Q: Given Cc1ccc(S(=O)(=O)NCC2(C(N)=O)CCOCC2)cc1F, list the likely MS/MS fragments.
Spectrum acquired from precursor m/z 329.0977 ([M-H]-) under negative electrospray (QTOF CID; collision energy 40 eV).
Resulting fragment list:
high (>30%):
188.019, 128.072, 126.056
mid (5-30%):
329.098, 217.045, 173.008, 124.057, 110.061, 109.046, 108.045, 98.061
low (<5%):
311.088, 202.035, 172.000
Collision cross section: 174.6
